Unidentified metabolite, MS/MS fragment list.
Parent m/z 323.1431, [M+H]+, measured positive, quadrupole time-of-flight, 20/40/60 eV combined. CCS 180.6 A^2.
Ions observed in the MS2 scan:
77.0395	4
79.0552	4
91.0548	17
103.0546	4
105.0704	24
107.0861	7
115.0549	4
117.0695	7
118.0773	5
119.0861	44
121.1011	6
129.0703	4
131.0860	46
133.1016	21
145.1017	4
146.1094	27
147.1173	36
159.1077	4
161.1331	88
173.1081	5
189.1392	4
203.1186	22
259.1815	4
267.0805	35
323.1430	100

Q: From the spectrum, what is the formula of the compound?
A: C16H22N2O3S
Q: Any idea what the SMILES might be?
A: Cc1conc1NS(=O)(=O)c1c(C)cc(C(C)(C)C)cc1C
